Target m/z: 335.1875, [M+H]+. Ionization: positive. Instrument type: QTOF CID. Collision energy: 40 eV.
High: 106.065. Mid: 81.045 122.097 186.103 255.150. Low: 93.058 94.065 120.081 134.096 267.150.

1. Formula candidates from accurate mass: C17H31FOS2 (+0.6 ppm), C14H27ClF4N2 (+1.0 ppm), C20H22N4O (+2.6 ppm), C10H23FN10S (-2.9 ppm), C14H27ClN4O3 (+9.1 ppm); 31 CHNOPSFCl formulas within 10 ppm
2. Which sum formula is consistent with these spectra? C20H22N4O
3. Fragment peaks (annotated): 255.150 C16H19N2O+, 186.103 C11H12N3+, 122.097 C8H12N+, 106.065 C7H8N+, 94.065 C6H8N+, 81.045 C4H5N2+
4. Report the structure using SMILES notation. CCN(C(=O)Cc1ccc(NCc2ncc[nH]2)cc1)c1ccccc1
